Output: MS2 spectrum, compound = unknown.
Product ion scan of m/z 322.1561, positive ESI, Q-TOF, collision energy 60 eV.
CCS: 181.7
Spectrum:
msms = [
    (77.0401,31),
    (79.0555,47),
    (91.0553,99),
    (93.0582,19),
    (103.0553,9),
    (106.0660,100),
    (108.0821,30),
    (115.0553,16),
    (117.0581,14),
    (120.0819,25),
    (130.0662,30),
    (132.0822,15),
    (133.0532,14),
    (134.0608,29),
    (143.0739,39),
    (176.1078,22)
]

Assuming [M+H]+, subtracting the adduct gives 322.1561 - 1.0073 = 321.1488 Da for the neutral.
Accurate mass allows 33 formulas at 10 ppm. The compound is C19H19N3O2 (+3.4 ppm, 12 rings plus double bonds).
With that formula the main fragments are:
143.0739 C10H9N+, loss of C9H11N2O2
134.0608 C8H8NO+, loss of C11H12N2O
130.0662 C9H8N+, loss of C10H12N2O2
120.0819 C8H10N+, loss of C11H10N2O2
108.0821 C7H10N+, loss of C12H10N2O2
106.0660 C7H8N+, loss of C12H12N2O2
91.0553 C7H7+, loss of C12H13N3O2; benzyl/tropylium
79.0555 C6H7+, loss of C13H13N3O2
77.0401 C6H5+, loss of C13H15N3O2; phenyl
Pieces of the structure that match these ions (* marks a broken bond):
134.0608 *Cc1cccc(NC(*)=O)c1
108.0821 *Cc1cccc(N*)c1
106.0660 *Cc1cccc(N*)c1
91.0553 *Cc1cccc(*)c1
Spectrum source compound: O=C(Nc1cccc(Cn2cnc3ccccc32)c1)C1CCCO1, C19H19N3O2.
